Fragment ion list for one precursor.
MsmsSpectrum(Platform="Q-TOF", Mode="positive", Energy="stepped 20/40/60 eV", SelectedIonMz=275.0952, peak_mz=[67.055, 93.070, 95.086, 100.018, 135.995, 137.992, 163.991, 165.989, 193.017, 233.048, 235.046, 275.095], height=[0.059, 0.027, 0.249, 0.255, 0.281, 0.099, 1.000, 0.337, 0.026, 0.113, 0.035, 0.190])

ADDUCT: [M+H]+
FORMULA: C15H15ClN2O
SMILES: N#Cc1ccc(Cl)c(C(=O)N2CCCC2C2CC2)c1
